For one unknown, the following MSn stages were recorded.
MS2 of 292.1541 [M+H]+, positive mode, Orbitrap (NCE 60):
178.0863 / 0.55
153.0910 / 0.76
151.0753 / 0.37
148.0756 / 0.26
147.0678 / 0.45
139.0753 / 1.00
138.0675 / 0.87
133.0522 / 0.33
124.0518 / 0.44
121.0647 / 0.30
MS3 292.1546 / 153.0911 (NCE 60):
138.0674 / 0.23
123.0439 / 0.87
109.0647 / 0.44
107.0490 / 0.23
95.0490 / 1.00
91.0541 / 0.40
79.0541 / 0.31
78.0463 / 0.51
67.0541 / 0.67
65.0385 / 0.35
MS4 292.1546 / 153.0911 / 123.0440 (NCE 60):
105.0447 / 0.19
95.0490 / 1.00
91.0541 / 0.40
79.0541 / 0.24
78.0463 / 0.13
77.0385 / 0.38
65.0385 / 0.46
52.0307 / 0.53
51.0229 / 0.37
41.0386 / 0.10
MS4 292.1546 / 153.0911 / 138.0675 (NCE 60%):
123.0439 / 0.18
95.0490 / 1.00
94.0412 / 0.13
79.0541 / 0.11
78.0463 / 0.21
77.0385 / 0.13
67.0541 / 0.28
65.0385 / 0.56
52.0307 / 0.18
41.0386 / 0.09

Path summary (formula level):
C16H22NO4+, minus C7H9NO2 gives C9H13O2+, minus C2H6 gives C7H7O2+
C16H22NO4+, minus C7H9NO2 gives C9H13O2+, minus CH3 gives C8H10O2+
{"formula": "C16H21NO4", "smiles": "COc1cc(OC)cc(C(C(=O)O)N2CC=C(C)CC2)c1"}
